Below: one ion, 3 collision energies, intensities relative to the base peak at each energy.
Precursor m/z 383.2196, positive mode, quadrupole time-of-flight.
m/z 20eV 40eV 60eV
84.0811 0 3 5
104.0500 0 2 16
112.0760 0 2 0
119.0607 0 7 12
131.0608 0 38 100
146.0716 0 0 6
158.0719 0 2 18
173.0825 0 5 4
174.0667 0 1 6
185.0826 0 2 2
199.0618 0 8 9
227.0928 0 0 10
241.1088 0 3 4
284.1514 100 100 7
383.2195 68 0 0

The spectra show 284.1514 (C15H18N5O+) as the strongest signal at low energy, with 131.0608 (C8H7N2+) taking its place at high energy.
What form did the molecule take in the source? [M+H]+. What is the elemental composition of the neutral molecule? C20H26N6O2. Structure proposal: CC(C)CNC(=O)N1CCCC(c2nc(Cn3cnc4ccccc43)no2)C1. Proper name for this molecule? 3-{3-[(1H-1,3-benzodiazol-1-yl)methyl]-1,2,4-oxadiazol-5-yl}-N-(2-methylpropyl)piperidine-1-carboxamide.
